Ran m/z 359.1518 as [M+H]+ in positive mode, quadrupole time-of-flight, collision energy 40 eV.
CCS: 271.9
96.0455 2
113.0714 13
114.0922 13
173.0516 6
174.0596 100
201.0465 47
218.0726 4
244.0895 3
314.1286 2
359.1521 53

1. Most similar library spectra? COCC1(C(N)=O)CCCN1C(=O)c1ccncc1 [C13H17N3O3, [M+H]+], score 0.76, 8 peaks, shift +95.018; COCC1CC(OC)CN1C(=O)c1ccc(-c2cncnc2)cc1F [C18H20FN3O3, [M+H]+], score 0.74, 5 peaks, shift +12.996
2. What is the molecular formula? C18H19FN4O3
3. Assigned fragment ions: 244.0895 C13H11FN3O+; 218.0726 C11H9FN3O+; 201.0465 C11H6FN2O+; 174.0596 C10H7FN2+; 173.0516 C10H6FN2+; 114.0922 C6H12NO+; 113.0714 C5H9N2O+
4. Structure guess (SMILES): COCC1(C(N)=O)CCCN1C(=O)c1ccc(-c2cncnc2)cc1F
